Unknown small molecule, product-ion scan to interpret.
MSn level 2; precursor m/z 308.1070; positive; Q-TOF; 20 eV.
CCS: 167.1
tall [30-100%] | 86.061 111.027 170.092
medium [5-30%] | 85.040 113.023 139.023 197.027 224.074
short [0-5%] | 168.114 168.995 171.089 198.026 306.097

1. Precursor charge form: [M+H]+
2. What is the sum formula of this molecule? C14H17N3O3S
3. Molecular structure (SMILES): Cc1nnc(C2COCCN2C(=O)C(C)c2cccs2)o1
4. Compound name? 1-[3-(5-methyl-1,3,4-oxadiazol-2-yl)morpholin-4-yl]-2-(thiophen-2-yl)propan-1-one
